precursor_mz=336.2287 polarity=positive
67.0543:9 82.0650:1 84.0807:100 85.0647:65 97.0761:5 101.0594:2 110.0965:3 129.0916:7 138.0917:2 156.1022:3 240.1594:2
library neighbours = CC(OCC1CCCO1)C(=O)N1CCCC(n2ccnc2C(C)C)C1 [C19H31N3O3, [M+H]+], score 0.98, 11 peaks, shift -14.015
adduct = [M+H]+
candidate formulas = C18H29N3O3 (+1.6 ppm), C13H30ClN7O (+4.1 ppm), C12H30N7O2P (+4.7 ppm), C11H26FN9O2 (+6.2 ppm); 16 CHNOPSFCl formulas within 10 ppm
formula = C18H29N3O3
smiles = CCc1nccn1C1CCCN(C(=O)C(C)OCC2CCCO2)C1
instrument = Bruker timsTOF Pro 2
collision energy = 40 eV
ccs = 177.8
